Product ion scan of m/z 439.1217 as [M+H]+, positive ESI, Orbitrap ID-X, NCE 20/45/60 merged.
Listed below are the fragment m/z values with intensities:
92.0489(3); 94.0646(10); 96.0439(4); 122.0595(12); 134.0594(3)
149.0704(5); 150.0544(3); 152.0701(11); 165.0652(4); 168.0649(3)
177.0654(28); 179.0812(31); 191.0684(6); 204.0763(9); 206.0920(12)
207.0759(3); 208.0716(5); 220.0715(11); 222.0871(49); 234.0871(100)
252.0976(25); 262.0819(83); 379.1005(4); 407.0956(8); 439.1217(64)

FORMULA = C19H17F3N4O5
SMILES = C(=O)(Cn1c(=O)c2c(OC)c(C)cnc2n(C)c1=O)Nc1ccc(OC(F)(F)F)cc1
